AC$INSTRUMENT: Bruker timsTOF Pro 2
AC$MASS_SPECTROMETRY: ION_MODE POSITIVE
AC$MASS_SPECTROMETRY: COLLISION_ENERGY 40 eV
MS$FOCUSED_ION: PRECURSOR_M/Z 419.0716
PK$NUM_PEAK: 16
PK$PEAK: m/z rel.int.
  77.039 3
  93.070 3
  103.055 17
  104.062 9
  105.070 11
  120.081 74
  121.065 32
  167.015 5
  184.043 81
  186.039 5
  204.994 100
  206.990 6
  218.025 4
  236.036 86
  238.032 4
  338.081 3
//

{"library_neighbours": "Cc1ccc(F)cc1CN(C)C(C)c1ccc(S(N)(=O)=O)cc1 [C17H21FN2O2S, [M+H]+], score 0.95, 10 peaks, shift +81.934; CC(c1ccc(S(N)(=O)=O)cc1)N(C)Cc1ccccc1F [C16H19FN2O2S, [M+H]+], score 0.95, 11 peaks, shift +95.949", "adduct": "[M+H]+", "neutral_mass": "418.0633", "formula": "C17H17F3N2O3S2", "rdbe": "9", "smiles": "CC(c1ccc(S(N)(=O)=O)cc1)N(C)C(=O)c1ccc(SC(F)(F)F)cc1"}
